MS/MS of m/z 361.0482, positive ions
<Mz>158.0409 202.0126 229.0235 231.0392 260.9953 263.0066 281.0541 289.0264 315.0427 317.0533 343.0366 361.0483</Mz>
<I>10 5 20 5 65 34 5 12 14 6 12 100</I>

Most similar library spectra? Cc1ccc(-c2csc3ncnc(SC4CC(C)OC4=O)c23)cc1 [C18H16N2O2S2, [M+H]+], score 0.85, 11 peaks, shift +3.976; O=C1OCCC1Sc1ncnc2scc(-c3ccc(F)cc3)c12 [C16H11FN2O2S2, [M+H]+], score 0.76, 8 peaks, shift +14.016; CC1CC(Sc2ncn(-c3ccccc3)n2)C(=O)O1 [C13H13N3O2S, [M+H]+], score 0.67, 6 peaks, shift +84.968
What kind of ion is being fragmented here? [M+H]+
Candidate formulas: C19H9ClN4O2 (-1.3 ppm), C17H13FN2O2S2 (+1.9 ppm), C10H17ClF4O5S (-3.4 ppm); 165 CHNOPSFCl formulas within 10 ppm
What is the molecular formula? C17H13FN2O2S2
Assign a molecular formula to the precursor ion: C17H14FN2O2S2+
RDB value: 12
SMILES: c1(SC2CC(C)OC2=O)ncnc2scc(-c3ccc(F)cc3)c12
MS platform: Bruker timsTOF Pro 2
Which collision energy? 20/40/60 eV combined
Collision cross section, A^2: 175.6
